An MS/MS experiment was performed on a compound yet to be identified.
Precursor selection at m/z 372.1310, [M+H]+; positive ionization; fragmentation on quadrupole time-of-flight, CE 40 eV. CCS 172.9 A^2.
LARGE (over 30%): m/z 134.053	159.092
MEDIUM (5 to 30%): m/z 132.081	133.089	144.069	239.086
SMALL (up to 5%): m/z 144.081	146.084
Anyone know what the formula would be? C15H19F2N5O2S. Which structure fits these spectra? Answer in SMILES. C1CN(S(C)(=O)=O)Cc2cccc(NCc3ncnn3CC(F)F)c21.
